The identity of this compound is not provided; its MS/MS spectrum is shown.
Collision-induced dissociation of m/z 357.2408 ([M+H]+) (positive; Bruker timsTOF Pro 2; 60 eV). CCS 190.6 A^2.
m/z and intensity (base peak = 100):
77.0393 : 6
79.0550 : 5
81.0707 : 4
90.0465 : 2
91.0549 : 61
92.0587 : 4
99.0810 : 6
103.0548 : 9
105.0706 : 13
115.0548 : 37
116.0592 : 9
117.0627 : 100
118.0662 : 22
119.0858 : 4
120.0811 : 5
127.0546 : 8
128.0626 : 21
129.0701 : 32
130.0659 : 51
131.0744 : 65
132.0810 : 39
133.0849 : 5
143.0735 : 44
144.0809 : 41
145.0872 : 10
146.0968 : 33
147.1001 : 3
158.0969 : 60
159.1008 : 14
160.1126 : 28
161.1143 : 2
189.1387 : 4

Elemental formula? C19H28N6O. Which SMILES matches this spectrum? CN1CCC(NCc2nnnn2CC2CCOCC2)C1c1ccccc1.
